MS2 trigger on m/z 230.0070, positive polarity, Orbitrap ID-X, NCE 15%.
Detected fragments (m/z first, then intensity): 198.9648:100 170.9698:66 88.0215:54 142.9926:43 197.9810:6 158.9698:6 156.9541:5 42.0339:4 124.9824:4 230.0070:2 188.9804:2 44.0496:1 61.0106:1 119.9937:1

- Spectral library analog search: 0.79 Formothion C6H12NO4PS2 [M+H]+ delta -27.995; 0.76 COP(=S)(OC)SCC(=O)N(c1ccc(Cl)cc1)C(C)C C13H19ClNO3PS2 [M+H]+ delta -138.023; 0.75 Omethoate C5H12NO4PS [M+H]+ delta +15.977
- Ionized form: [M+H]+
- Provide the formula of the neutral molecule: C5H12NO3PS2
- Major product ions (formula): 198.9648 C4H8O3PS2+; 197.9810 C4H9NO2PS2+; 170.9698 C3H8O2PS2+; 158.9698 C2H8O2PS2+; 156.9541 C2H6O2PS2+; 124.9824 C2H6O2PS+; 88.0215 C3H6NS+; 42.0339 C2H4N+
- Name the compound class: Organic acids and derivatives > Organic dithiophosphoric acids and derivatives > Dithiophosphate O-esters
- Chemical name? dimethoate
- Annotation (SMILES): CNC(=O)CSP(=S)(OC)OC
